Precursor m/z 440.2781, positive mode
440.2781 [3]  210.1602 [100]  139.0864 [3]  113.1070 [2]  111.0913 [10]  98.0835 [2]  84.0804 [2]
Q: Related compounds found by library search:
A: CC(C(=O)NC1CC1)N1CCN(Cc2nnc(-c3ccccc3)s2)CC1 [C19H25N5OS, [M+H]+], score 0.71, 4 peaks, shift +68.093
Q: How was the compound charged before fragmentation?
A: [M+H]+
Q: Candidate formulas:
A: C17H35F2N7O4 (-2.4 ppm), C23H33N7O2 (+2.8 ppm), C19H39ClFN5O3 (-3.9 ppm), C20H37ClF3N5 (+4.2 ppm); 28 CHNOPSFCl formulas within 5 ppm
Q: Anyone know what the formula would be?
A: C23H33N7O2
Q: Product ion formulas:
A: 210.1602 C11H20N3O+; 139.0864 C7H11N2O+; 111.0913 C6H11N2+
Q: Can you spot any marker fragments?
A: 84.0804 = tetrahydropyridinium (piperidine type)
Q: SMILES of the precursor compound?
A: O=C(CN1CCN(Cc2nc(-c3ccc(N4CCCCC4)nc3)no2)CC1)N1CCCC1
Q: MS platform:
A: Orbitrap ID-X
Q: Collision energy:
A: NCE 30%
